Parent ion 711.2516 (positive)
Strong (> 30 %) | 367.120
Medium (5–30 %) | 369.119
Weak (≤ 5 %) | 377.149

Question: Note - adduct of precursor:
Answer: [2M+Na]+
Question: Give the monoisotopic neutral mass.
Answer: 344.1307
Question: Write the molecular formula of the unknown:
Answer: C17H20N4O2S
Question: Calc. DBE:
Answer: 10
Question: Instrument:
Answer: Bruker timsTOF Pro 2
Question: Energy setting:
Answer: 20/40/60 eV combined
Question: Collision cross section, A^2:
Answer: 260.4
